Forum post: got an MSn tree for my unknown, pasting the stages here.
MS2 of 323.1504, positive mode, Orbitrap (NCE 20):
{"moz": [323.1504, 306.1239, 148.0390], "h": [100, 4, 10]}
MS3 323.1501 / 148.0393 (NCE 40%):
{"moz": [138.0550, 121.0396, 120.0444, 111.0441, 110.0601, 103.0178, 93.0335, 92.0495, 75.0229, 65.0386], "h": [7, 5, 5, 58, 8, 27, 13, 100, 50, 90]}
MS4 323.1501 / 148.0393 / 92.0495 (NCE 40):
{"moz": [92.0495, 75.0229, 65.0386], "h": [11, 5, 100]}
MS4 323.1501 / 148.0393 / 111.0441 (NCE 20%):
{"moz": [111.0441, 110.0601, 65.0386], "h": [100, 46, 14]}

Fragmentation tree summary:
C18H19N4O2+, minus C10H13N3 gives C8H6NO2+, minus C2O2 gives C6H6N+
What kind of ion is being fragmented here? [M+H]+
Provide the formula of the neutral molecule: C18H18N4O2
Chemical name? Takinib
Proposed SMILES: c1ccc2c(c1)nc(NC(=O)c1cccc(C(N)=O)c1)n2CCC
